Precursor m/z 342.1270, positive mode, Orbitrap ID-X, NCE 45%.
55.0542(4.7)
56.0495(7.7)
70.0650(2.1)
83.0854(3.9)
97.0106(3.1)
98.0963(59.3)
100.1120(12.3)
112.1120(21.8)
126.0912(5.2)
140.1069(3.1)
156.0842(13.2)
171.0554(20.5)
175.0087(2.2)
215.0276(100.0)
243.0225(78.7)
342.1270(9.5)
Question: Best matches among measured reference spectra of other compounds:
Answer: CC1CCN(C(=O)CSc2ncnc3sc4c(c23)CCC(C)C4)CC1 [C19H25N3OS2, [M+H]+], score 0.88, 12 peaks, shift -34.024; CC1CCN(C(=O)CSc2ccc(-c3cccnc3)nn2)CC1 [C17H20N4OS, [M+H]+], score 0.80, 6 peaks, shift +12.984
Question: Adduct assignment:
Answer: [M+H]+
Question: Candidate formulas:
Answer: C18H19N3O2S (-0.2 ppm), C26H15N (-2.1 ppm), C12H25Cl2N5S (-3.1 ppm); 31 CHNOPSFCl formulas within 5 ppm
Question: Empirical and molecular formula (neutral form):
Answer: C18H19N3O2S
Question: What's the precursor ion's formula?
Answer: C18H20N3O2S+
Question: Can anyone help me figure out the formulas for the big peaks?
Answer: 243.0225 C12H7N2O2S+; 215.0276 C11H7N2OS+; 171.0554 C10H7N2O+; 156.0842 C8H14NS+; 112.1120 C7H14N+; 100.1120 C6H14N+; 98.0963 C6H12N+; 56.0495 C3H6N+
Question: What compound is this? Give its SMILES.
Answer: CC1CCN(C(=O)CSc2ncnc3c2oc2ccccc23)CC1
